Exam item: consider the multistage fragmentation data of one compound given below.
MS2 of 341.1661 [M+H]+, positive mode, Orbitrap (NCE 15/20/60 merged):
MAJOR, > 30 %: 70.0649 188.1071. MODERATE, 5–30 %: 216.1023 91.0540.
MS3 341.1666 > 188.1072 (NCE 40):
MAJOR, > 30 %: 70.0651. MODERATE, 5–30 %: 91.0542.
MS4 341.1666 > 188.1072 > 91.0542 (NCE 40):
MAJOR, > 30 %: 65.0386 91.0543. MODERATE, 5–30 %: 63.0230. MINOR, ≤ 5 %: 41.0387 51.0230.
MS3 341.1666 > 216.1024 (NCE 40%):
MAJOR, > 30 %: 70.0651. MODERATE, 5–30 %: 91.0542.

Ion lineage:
C20H22FN2O2+ -(C8H8FNO)-> C12H14NO+ -(C5H7NO)-> C7H7+
C20H22FN2O2+ -(C7H8FN)-> C13H14NO2+
Suggest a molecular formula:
C20H21FN2O2
Canonical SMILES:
Cc1ccc(F)cc1NC(=O)C1CCCN1C(=O)Cc1ccccc1
